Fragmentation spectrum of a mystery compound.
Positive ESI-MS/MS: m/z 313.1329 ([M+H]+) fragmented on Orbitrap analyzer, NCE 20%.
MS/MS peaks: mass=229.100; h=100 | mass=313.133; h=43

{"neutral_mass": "312.1256", "precursor_ion": "C13H21N4O3S+", "fragments": "229.100 C10H17N2O2S+", "formula": "C13H20N4O3S", "rdbe": "6", "groups": "amide, tertiary amine, thioether, morpholine", "smiles": "S1CCN(C(=O)C2CN(Cc3nnc(C)o3)CCO2)CC1"}
